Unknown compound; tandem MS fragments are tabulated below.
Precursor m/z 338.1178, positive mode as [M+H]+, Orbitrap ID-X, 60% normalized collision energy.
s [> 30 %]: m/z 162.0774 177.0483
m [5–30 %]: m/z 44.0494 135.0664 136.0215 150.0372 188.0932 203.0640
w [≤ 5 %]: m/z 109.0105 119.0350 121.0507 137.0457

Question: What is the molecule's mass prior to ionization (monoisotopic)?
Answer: 337.1110
Question: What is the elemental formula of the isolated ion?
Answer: C16H16N7S+
Question: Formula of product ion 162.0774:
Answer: C7H8N5+
Question: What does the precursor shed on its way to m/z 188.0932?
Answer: C7H6N2S
Question: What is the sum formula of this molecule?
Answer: C16H15N7S
Question: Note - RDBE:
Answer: 13
Question: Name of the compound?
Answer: 6-[4-(1,3-benzothiazol-2-yl)piperazin-1-yl]-9H-purine
Question: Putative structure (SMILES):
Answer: c1ccc2sc(N3CCN(c4ncnc5nc[nH]c45)CC3)nc2c1
